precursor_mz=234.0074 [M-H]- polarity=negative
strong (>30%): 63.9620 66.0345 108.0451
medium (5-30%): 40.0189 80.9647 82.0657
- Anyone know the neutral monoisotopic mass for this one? 235.0151
- Formulas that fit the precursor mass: C9H6N3O3P (0.0 ppm), C7H9NO6S (-1.6 ppm), C7H10Cl2F3N (+1.9 ppm), C8H2FN5O3 (+2.2 ppm), C5H7Cl2N7 (+2.9 ppm); 11 CHNOPSFCl formulas within 5 ppm
- Which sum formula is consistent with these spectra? C7H9NO6S
- Formula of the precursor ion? C7H8NO6S-
- Can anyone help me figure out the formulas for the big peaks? 108.0451 C6H6NO-, 66.0345 C4H4N-, 63.9620 O2S-
- What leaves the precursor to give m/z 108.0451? CH2O5S
- What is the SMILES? NC1(C(=O)O)CS(=O)(=O)C2C(C(=O)O)C21
- MS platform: Orbitrap ID-X
- Which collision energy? NCE 60%
